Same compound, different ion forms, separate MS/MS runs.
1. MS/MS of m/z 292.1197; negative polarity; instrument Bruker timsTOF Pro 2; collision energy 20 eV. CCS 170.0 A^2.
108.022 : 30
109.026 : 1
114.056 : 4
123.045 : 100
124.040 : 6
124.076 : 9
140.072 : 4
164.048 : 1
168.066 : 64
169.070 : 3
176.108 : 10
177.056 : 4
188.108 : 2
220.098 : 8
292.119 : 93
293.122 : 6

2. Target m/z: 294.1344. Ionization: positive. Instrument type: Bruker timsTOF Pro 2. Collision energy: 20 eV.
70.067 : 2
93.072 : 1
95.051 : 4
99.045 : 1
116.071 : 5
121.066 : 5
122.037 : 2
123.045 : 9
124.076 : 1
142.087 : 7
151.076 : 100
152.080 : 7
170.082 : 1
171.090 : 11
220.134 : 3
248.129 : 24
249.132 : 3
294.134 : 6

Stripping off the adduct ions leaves 293.1270 from 292.1197 as [M-H]-; 293.1271 from 294.1344 as [M+H]+.
1. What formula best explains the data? C15H19NO5
2. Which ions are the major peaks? from the [M+H]+ precursor, 248.129 C14H18NO3+, 171.090 C8H13NO3+, 151.076 C9H11O2+, 142.087 C7H12NO2+, 123.045 C7H7O2+
3. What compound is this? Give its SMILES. C1CC1C(NC(=O)C(C)Oc1ccccc1OC)C(=O)O
